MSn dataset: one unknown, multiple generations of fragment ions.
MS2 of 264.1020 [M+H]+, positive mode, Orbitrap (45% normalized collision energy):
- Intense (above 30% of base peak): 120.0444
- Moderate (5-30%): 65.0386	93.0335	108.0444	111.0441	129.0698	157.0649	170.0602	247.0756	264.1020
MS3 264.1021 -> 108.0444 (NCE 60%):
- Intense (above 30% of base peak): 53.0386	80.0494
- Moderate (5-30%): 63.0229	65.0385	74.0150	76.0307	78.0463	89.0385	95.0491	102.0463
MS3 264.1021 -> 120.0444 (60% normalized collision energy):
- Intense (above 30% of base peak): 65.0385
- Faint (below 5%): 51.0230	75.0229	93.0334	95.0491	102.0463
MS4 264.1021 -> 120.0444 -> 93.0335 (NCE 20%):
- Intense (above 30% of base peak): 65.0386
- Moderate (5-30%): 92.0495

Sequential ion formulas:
C17H14NO2+ -(C10H8O)-> C7H6NO+ -(CHN)-> C6H5O+
formula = C17H13NO2
class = Naphthalenes / Naphthols and derivatives
name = HAMNO
smiles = Oc1ccccc1N=Cc1c(O)ccc2ccccc12
